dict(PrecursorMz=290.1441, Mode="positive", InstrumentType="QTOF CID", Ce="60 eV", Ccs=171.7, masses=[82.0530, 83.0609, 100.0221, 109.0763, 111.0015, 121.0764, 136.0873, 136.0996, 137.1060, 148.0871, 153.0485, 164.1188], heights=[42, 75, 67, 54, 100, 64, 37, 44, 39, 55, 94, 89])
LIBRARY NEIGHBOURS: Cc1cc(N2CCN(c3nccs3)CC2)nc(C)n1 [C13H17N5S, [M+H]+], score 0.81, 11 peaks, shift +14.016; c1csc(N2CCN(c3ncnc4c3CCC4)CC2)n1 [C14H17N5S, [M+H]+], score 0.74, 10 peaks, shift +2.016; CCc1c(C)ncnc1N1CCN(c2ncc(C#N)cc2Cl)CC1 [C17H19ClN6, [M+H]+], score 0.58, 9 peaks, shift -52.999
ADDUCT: [M+H]+
NEUTRAL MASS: 289.1361
FORMULA: C14H19N5S
SMILES: CCc1nc(C)cc(N2CCN(c3nccs3)CC2)n1
